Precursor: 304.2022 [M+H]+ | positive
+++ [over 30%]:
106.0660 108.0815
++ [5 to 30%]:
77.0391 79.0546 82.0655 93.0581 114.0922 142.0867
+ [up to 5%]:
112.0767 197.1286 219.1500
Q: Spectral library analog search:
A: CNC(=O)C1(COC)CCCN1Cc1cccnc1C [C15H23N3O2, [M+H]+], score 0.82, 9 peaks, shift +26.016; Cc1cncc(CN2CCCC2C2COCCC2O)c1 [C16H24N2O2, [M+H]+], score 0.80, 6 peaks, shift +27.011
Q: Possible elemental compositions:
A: C17H25N3O2 (+0.8 ppm), C15H30NO3P (-4.6 ppm), C16H30ClNO2 (-5.2 ppm), C15H24F3N3 (+8.9 ppm); 10 CHNOPSFCl formulas within 10 ppm
Q: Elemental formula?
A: C17H25N3O2
Q: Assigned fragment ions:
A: 114.0922 C6H12NO+; 108.0815 C7H10N+; 106.0660 C7H8N+; 82.0655 C5H8N+; 79.0546 C6H7+
Q: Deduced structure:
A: C(=O)(NC1CC1)C(O)C1CCN(Cc2cccnc2C)CC1
Q: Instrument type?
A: Bruker timsTOF Pro 2
Q: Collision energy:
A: 40 eV
Q: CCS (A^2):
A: 170.3
